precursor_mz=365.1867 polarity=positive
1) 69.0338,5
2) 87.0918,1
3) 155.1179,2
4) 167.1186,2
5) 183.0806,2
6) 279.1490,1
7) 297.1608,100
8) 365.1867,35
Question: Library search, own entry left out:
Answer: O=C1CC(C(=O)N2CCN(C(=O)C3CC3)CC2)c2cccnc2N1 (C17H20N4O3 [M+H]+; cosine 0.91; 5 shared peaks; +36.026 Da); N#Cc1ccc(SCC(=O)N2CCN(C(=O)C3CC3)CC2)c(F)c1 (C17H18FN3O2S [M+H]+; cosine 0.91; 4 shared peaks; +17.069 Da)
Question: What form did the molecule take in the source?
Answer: [M+H]+
Question: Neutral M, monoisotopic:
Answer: 364.1787
Question: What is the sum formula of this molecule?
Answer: C22H24N2O3
Question: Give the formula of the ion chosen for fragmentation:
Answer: C22H25N2O3+
Question: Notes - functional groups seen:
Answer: amide, benzene ring, piperazine
Question: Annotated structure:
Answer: O=C(COc1ccc(-c2ccccc2)cc1)N1CCN(C(=O)C2CC2)CC1
Question: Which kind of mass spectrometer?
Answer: Bruker timsTOF Pro 2
Question: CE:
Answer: 20 eV
Question: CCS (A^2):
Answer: 196.5
